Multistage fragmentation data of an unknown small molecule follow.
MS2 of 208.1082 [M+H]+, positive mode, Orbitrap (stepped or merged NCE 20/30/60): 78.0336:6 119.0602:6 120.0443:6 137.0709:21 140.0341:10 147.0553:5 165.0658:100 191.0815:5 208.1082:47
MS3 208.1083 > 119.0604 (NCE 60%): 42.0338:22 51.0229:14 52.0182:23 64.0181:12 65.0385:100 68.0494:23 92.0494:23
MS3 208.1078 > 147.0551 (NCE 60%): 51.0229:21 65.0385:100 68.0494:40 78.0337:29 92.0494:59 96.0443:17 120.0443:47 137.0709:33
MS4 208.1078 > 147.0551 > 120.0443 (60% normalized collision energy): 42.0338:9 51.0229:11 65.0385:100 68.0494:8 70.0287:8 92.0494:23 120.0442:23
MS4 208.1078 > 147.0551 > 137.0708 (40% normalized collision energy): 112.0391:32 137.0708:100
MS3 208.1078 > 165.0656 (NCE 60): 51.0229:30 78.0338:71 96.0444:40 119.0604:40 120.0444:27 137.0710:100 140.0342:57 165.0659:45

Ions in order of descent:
C10H14N3O2+ -(C3H7NO2)-> C7H7N2+
C10H14N3O2+ -(C2H7NO)-> C8H7N2O+ -(CHN)-> C7H6NO+
C10H14N3O2+ -(C2H5N)-> C8H9N2O2+
Neutral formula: C10H13N3O2. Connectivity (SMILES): O=C(O)c1ccc(N2CCNCC2)nc1.
